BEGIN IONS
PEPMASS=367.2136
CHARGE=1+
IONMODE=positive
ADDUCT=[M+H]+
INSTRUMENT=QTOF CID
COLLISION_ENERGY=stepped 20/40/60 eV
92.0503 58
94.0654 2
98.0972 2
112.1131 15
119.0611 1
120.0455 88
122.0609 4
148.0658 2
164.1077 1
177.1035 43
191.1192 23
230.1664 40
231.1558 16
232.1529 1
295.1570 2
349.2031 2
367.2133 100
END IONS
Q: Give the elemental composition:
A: C21H26N4O2
Q: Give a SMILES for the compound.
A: Cc1cncc(C(=O)N2CC(C)(C)N(C(=O)c3cncc(C)c3)CC2C)c1
